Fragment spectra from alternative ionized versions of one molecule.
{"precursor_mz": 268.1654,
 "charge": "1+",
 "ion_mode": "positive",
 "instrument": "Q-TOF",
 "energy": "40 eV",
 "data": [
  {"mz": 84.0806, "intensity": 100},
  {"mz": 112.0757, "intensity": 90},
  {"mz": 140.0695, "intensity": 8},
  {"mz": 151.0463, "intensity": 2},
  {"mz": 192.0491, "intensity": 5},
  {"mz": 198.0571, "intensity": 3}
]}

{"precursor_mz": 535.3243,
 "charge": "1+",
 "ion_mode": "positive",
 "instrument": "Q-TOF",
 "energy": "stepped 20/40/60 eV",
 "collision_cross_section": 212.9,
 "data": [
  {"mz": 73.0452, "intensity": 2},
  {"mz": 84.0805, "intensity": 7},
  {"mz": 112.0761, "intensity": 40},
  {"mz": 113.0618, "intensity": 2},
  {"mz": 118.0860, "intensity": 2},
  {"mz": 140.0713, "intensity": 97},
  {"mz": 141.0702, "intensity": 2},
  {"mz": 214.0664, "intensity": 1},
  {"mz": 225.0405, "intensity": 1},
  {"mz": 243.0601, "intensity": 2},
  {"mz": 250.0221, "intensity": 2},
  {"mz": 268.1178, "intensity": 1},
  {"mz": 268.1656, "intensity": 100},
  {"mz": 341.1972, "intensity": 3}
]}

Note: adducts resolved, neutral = 267.1581 from 268.1654 as [M+H]+; 267.1585 from 535.3243 as [2M+H]+.
Question: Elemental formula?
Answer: C13H21N3O3
Question: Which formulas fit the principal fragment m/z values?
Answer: from the [2M+H]+ precursor, 268.1656 C13H22N3O3+, 140.0713 C7H10NO2+, 112.0761 C6H10NO+, 84.0805 C5H10N+
Question: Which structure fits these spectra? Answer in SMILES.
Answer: CC1CC(=O)NCCN1C(=O)CN1CCCCC1=O
